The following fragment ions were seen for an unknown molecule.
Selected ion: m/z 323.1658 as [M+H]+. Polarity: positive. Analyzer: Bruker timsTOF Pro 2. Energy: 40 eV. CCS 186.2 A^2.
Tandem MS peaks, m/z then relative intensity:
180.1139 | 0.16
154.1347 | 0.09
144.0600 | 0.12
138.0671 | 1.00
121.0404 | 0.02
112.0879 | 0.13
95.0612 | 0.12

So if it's [M+H]+, the molecule itself is 323.1658 - 1.0073 = 322.1585 Da.
Neutral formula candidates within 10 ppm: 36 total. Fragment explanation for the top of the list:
C14H22N6OS +2.9 ppm, 100%
C16H20F2N4O -6.2 ppm, 100%
C11H18N10O2 -9.0 ppm, 100%
Fragments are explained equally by C14H22N6OS and C11H18N10O2; identified formula C14H22N6OS (+2.9 ppm, RDBE 7).
Product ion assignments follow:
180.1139 C9H14N3O+, loss of C5H9N3S
154.1347 C8H16N3+, loss of C6H7N3OS
144.0600 C5H10N3S+, loss of C9H13N3O
138.0671 C6H8N3O+, loss of C8H15N3S
112.0879 C5H10N3+, loss of C9H13N3OS
95.0612 C5H7N2+, loss of C9H16N4OS
Bond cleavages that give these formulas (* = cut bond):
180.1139 *C(=O)Nc1c(C)nn(C(C)C)c1C
154.1347 *Nc1c(C)nn(C(C)C)c1C
144.0600 *Nc1nnc(C(C)C)s1
138.0671 *C(=O)Nc1c(C)nn(*)c1C
Formula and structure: C14H22N6OS; Cc1nn(C(C)C)c(C)c1NC(=O)Nc1nnc(C(C)C)s1
